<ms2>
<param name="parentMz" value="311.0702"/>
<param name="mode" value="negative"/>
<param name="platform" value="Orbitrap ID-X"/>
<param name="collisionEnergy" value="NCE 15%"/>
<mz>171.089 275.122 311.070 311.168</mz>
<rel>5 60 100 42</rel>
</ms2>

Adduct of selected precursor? [M-H]-. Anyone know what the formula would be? C16H13ClN4O. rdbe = 12.
